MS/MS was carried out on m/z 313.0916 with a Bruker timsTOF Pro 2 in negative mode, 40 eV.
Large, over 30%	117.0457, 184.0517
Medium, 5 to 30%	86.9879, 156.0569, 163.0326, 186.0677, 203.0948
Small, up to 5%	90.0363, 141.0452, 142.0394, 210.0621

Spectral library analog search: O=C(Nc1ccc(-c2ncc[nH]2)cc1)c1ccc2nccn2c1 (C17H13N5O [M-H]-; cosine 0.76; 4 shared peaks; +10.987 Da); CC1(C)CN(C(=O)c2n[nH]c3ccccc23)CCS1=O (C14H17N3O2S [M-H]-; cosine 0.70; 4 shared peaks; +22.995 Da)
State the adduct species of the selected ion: [M-H]-
Molecular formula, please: C13H13F3N4O2
Exercise: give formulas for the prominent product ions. 186.0677 C10H8N3O-, 184.0517 C10H6N3O-, 117.0457 C7H5N2-
Propose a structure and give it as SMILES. O=C(NCCNC(=O)CC(F)(F)F)c1[nH]nc2ccccc12
